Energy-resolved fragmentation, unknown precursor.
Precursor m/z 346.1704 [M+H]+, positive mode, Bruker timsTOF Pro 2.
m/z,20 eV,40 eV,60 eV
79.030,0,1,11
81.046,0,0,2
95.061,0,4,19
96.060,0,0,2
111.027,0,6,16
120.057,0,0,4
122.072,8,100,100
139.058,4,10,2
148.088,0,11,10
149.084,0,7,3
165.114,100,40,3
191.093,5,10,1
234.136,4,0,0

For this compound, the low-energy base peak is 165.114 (C8H13N4+) and the high-energy base peak is 122.072 (C6H8N3+).
Formula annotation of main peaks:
191.093 C9H11N4O+; 165.114 C8H13N4+; 148.088 C8H10N3+; 122.072 C6H8N3+; 111.027 C6H7S+; 95.061 C5H7N2+; 79.030 C4H3N2+
Formula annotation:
C17H23N5OS
What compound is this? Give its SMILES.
Cc1ccc(CC(C)NC(=O)N2CCN(c3cnccn3)CC2)s1
